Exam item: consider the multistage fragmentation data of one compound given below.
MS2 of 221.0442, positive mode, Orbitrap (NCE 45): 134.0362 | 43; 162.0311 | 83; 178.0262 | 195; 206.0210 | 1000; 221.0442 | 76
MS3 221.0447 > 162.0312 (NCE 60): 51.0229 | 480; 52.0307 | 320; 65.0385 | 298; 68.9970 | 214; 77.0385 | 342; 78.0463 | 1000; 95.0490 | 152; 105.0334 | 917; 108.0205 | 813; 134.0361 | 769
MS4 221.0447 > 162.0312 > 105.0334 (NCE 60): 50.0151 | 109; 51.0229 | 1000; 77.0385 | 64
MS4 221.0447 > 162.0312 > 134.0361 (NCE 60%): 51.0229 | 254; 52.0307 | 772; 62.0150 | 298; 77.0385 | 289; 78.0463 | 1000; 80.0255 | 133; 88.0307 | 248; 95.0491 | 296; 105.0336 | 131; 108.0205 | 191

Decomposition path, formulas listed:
C11H9O5+ -(C2H3O2)-> C9H6O3+ -(CO)-> C8H6O2+
Q: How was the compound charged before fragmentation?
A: [M+H]+
Q: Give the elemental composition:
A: C11H8O5
Q: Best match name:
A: 5-METHOXY-4-OXO-4H-CHROMENE-2-CARBOXYLIC ACID
Q: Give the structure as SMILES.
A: c1cc(OC)c2c(=O)cc(C(=O)O)oc2c1
